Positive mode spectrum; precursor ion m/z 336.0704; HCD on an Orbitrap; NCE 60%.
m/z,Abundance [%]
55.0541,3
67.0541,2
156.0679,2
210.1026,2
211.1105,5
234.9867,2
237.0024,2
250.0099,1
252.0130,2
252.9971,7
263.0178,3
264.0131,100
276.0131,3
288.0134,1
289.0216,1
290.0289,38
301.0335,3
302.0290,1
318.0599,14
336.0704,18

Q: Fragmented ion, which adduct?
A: [M+H]+
Q: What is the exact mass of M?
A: 335.0633
Q: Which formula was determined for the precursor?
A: C15H19BrN3O+
Q: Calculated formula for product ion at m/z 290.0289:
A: C13H13BrN3+
Q: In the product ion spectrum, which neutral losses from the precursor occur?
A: H2O (water) to 318.0599
Q: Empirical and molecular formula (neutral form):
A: C15H18BrN3O
Q: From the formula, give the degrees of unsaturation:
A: 8
Q: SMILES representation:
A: Cc1nc2nc(N3CCC(O)CC3)ccc2c(C)c1Br
